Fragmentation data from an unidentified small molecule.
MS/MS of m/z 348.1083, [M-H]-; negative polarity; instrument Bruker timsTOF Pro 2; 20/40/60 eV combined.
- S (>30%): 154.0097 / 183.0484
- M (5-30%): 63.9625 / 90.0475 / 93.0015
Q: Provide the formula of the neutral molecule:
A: C18H20FNO3S
Q: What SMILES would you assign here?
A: C(C)S(=O)(=O)c1cccc(CC(=O)NCc2ccc(C)c(F)c2)c1
